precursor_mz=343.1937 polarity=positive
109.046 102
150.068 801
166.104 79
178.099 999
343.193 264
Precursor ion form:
[M+H]+
What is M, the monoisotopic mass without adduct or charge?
342.1856
Formula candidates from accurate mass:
C19H23FN4O (+2.4 ppm), C9H21F3N10O (+3.6 ppm), C19H31FS2 (+3.8 ppm), C11H27FN6O3S (+4.3 ppm), C16H29F3O2S (+7.0 ppm); 41 CHNOPSFCl formulas within 10 ppm
Molecular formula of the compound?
C19H23FN4O
Any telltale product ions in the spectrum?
109.046 = fluorobenzyl
Structure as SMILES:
Cn1nc(C2CCC2)cc1NC(=O)N(Cc1cccc(F)c1)C1CC1
MS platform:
Bruker timsTOF Pro 2
Which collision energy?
20/40/60 eV combined
CCS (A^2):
189.3
